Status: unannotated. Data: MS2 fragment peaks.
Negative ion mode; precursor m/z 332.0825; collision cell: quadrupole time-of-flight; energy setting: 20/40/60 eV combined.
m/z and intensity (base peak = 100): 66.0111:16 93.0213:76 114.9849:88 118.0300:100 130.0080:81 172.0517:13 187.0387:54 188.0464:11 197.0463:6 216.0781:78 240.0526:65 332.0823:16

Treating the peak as [M-H]- leaves a neutral of 332.0825 + 1.0073 = 333.0898 Da.
73 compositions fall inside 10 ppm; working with C14H15N5O3S (+0.6 ppm; RDBE 10).
Fragment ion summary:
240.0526 C11H6N5O2-, loss of C3H8OS
130.0080 C3H4N3OS-, loss of C11H10N2O2
66.0111 C2N3-, loss of C12H14N2O3S
ID: CCOc1ccc(-c2noc(Cn3cnnc3S(C)=O)n2)cc1  FORMULA: C14H15N5O3S
